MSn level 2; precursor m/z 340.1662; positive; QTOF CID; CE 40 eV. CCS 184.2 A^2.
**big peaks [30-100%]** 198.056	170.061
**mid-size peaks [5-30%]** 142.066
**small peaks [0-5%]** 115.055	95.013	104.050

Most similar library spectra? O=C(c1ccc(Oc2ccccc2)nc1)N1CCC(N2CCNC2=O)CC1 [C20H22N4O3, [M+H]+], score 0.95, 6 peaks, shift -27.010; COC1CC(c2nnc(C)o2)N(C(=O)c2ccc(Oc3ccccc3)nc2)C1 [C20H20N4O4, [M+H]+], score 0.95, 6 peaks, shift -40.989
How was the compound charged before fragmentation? [M+H]+
Which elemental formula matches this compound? C19H21N3O3
Which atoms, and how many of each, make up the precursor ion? C19H22N3O3+
Major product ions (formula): 198.056 C12H8NO2+, 170.061 C11H8NO+, 142.066 C10H8N+
What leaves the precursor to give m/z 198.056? C7H14N2O
Which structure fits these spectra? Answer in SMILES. CC1CCC(C(N)=O)CN1C(=O)c1ccc(Oc2ccccc2)nc1
